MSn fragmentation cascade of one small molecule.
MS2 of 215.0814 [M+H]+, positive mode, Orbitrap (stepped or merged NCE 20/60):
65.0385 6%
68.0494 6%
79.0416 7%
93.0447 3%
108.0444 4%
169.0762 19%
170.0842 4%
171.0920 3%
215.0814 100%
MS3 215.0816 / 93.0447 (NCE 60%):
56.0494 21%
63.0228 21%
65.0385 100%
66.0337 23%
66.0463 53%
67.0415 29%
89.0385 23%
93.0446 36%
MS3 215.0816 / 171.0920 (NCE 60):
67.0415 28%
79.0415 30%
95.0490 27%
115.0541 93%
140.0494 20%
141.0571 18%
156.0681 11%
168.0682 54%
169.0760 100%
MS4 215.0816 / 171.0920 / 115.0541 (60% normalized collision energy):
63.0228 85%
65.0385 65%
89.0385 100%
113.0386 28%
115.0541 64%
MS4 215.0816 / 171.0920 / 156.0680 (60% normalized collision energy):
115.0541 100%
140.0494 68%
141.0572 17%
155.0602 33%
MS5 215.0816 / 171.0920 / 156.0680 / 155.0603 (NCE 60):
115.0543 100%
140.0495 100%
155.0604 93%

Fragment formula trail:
C12H11N2O2+, minus C7H6O2 gives C5H5N2+
C12H11N2O2+, minus CO2 gives C11H11N2+, minus C2H4N2 gives C9H7+
C12H11N2O2+, minus CO2 gives C11H11N2+, minus CH3 gives C10H8N2+, minus H gives C10H7N2+
{"formula": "C12H10N2O2", "smiles": "O=C(O)c1ccc(Nc2cccnc2)cc1"}
